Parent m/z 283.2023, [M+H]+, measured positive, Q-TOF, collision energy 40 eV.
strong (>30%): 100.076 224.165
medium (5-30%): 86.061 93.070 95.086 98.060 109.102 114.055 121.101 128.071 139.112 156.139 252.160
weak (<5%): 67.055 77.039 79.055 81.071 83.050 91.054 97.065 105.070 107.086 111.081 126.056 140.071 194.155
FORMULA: C15H26N2O3
SMILES: CNC(=O)CCCC(=O)N1CCC2(CCOCC2)C1C
